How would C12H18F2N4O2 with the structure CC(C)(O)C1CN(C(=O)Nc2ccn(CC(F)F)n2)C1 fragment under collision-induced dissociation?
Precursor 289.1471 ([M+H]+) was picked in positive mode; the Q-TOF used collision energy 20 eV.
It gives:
# dominant
174.0482 203.0747 289.1474
# intermediate
98.0975 116.1080 191.0749 271.1372
